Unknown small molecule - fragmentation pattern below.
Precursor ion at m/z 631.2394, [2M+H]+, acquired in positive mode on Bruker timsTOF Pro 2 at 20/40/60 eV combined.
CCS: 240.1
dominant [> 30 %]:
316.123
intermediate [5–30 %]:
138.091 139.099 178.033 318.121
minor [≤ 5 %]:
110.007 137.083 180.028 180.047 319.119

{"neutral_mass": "315.1154", "precursor_ion": "C30H35N10O2S2+", "fragments": "316.123 C15H18N5OS+, 178.033 C9H8NOS+, 139.099 C6H11N4+", "formula": "C15H17N5OS", "rdbe": "10", "groups": "tertiary amine; thiophene", "smiles": "Cc1oc(-c2ccsc2)nc1CN1CCn2c(C)nnc2C1"}
